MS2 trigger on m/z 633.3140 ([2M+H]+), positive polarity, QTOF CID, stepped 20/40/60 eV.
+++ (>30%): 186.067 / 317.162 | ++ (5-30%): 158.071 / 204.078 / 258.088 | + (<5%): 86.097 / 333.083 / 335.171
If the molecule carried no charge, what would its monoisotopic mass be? 316.1535. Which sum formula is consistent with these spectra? C16H20N4O3. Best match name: 1-[(propan-2-yl)carbamoyl]ethyl 3-(5-methyl-1H-1,2,4-triazol-3-yl)benzoate. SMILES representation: Cc1nc(-c2cccc(C(=O)OC(C)C(=O)NC(C)C)c2)n[nH]1.
